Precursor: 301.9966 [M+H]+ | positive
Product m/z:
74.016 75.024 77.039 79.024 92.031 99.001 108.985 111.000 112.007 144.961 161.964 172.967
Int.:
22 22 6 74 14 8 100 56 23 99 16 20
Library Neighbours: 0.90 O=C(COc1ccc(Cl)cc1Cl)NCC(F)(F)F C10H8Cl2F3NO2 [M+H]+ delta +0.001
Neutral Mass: 300.9884
Formula: C10H8Cl2F3NO2
Precursor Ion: C10H9Cl2F3NO2+
Fragments: 112.007 C6H5Cl+; 111.000 C6H4Cl+; 79.024 C2H3F2N+
Name: 2-(2,5-dichlorophenoxy)-N-(2,2,2-trifluoroethyl)acetamide
Smiles: O=C(COc1cc(Cl)ccc1Cl)NCC(F)(F)F
Instrument: Bruker timsTOF Pro 2
Collision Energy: 60 eV
Ccs: 161.1
